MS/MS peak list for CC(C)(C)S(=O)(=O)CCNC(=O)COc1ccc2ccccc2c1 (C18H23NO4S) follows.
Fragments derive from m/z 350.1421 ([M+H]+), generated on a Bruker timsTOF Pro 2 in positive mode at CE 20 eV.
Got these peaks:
TALL (> 30 %): 276.0691, 294.0796 | MEDIUM (5–30 %): 157.0650, 185.0605, 211.0992, 214.0865, 258.0584, 278.0676, 296.0788, 350.1409 | SHORT (≤ 5 %): 210.0912, 225.0780
CCS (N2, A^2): 186.5
